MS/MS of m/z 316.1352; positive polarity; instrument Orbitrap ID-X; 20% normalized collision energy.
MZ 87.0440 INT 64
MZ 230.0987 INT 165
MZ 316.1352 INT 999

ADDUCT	[M+H]+
CANDIDATE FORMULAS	C9H21N3O9 (+0.5 ppm), C15H19F2NO4 (-0.9 ppm), C18H21NO2S (-4.4 ppm); 23 CHNOPSFCl formulas within 5 ppm
FORMULA	C15H19F2NO4
PRECURSOR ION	C15H20F2NO4+
FRAGMENTS	230.0987 C11H14F2NO2+, 87.0440 C4H7O2+
RDBE	6
SMILES	C(CC(=O)O)CN1CCOC(c2ccc(OC(F)F)cc2)C1
